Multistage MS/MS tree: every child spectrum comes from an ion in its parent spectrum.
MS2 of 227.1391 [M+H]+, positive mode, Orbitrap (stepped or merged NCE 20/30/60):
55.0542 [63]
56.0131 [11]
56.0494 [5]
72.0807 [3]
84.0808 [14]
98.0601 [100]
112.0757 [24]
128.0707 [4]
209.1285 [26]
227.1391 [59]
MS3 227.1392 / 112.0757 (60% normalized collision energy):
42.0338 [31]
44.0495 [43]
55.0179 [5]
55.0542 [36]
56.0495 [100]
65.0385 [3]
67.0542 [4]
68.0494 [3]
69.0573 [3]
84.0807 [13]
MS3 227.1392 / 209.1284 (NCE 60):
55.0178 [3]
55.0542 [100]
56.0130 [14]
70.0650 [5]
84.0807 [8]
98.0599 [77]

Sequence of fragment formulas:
C11H19N2O3+, minus C5H9NO2 gives C6H10NO+
C11H19N2O3+, minus H2O gives C11H17N2O2+
Formula: C11H18N2O3. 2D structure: O=C(O)C1CCCN(C(=O)N2CCCC2)C1.
